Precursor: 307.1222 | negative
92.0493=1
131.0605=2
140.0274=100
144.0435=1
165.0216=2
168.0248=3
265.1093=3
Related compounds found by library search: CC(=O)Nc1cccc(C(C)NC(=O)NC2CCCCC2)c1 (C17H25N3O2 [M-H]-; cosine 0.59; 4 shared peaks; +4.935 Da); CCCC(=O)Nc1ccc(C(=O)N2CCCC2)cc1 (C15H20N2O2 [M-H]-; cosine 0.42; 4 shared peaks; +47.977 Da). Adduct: [M-H]-. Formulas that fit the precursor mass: C13H24O6S (+0.4 ppm), C16H21ClN2O2 (+1.0 ppm), C8H18FN8O2P (+6.6 ppm); 37 CHNOPSFCl formulas within 10 ppm. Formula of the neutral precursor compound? C16H21ClN2O2. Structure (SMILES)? CC(=O)NC(C(=O)Nc1ccc(C)c(Cl)c1)C1CCCC1. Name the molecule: N-(3-chloro-4-methylphenyl)-2-cyclopentyl-2-acetamidoacetamide. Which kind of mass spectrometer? Bruker timsTOF Pro 2. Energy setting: 60 eV. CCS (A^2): 178.5.
